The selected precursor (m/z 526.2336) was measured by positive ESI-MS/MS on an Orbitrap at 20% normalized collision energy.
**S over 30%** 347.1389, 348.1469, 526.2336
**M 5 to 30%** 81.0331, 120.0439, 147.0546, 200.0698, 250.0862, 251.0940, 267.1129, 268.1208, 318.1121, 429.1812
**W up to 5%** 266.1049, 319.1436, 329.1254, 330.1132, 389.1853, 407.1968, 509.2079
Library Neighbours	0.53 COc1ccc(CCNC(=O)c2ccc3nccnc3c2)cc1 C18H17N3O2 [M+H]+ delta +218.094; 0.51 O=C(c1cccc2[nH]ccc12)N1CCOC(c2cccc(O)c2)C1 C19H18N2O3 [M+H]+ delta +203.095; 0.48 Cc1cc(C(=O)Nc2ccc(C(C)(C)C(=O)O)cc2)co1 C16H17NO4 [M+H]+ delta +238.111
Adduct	[M+H]+
Formula	C31H31N3O5
Class	Organoheterocyclic compounds > Diazanaphthalenes > Benzodiazines
Smiles	COc1ccc(C2Nc3ccccc3C(=O)N2Cc2ccco2)cc1COc1c(C)cc(NC(C)=O)cc1C
